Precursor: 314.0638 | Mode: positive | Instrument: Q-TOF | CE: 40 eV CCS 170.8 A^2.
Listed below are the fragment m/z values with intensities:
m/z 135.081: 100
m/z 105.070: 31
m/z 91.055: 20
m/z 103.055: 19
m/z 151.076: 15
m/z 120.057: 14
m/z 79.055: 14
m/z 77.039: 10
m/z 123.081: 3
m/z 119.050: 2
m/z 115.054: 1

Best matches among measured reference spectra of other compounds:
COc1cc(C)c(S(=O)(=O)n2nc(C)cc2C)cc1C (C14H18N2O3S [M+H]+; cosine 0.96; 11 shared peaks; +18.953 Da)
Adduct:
[M+H]+
State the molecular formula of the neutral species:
C12H15N3O3S2
Identify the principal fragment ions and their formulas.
135.081 C9H11O+, 105.070 C8H9+, 91.055 C7H7+
Which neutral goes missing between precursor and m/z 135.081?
C3H5N3O2S2
Q: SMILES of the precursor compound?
COc1cc(C)c(S(=O)(=O)Nc2nnc(C)s2)cc1C
